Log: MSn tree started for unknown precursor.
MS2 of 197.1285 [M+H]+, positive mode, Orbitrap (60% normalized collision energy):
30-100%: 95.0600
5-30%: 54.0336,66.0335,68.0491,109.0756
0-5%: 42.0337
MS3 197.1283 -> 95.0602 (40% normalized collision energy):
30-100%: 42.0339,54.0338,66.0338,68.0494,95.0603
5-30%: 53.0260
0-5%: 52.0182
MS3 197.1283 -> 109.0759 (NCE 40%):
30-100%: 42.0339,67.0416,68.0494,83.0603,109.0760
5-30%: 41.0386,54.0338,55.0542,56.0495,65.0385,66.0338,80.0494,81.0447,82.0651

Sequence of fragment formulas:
C10H17N2O2+ -(C5H10O2)-> C5H7N2+
formula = C10H16N2O2
smiles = CC(C)(C)Cc1cn[nH]c1CC(=O)O
